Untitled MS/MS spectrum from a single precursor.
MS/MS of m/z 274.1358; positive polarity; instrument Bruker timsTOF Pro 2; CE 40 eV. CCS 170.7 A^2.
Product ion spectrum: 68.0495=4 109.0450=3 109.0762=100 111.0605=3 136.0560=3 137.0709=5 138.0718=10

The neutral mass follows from [M+H]+ as 274.1358 - 1.0073 = 273.1285 Da.
Of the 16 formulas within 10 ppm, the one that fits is C15H16FN3O (+2.9 ppm, RDBE 9).
With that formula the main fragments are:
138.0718 C8H9FN+, loss of C7H8N2O
137.0709 C7H9N2O+, loss of C8H8FN
109.0762 C6H9N2+, loss of C9H8FNO
68.0495 C4H6N+, loss of C11H11FN2O
Proposed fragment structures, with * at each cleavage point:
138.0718 *N1Cc2cccc(F)c2C1
137.0709 *C(=O)Cc1c(C)n[nH]c1C
109.0762 *Cc1c(C)n[nH]c1C
We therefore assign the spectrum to Cc1n[nH]c(C)c1CC(=O)N1Cc2cccc(F)c2C1, a compound of formula C15H16FN3O.
